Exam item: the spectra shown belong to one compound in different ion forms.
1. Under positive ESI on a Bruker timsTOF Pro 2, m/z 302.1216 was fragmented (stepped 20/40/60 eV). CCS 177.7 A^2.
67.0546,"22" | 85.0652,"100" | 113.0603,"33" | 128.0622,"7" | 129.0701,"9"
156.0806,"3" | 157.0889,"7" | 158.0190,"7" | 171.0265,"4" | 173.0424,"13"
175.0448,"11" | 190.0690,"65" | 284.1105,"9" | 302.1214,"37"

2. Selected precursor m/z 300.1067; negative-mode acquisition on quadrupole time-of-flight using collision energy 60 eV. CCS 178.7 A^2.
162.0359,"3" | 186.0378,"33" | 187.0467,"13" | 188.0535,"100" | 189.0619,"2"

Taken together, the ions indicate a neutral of 301.1143 from 302.1216 as [M+H]+, 301.1140 from 300.1067 as [M-H]-.
{"formula": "C17H19NO2S", "fragments": "from the [M-H]- precursor, 188.0535 C11H10NS-; 187.0467 C11H9NS-; 186.0378 C11H8NS-", "smiles": "Cc1ccsc1-c1cccc(NC(=O)C2CCOCC2)c1"}
